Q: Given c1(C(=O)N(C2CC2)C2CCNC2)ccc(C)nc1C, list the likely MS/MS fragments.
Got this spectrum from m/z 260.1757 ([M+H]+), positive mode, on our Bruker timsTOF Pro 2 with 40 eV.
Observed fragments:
intense [over 30%]: 106.065 [C7H8N+], 134.060 [C8H8NO+]
moderate [5 to 30%]: 77.039 [C6H5+], 79.054 [C6H7+]
Collision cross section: 163.7
